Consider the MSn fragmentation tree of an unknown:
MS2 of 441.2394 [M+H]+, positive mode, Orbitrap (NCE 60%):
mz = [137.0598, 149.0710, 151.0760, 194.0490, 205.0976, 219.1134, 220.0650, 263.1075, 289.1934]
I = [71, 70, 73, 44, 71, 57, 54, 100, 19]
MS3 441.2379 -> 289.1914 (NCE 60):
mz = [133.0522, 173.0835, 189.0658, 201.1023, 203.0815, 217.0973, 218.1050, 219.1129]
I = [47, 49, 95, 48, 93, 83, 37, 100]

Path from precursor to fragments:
C25H33N2O5+ -(C8H8O3)-> C17H25N2O2+
Give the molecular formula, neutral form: C25H32N2O5. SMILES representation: COc1cccc(OCC(=O)Nc2ccc3c(c2)N(CCC(C)C)C(=O)C(C)(C)CO3)c1.
